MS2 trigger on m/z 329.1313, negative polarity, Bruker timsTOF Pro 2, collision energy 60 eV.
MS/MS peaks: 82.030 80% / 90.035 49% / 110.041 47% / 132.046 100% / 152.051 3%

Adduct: [M-H]-
Formula: C18H19FN2O3
Smiles: COC(C)c1cccc(NC(=O)c2cc(NC(C)=O)ccc2F)c1
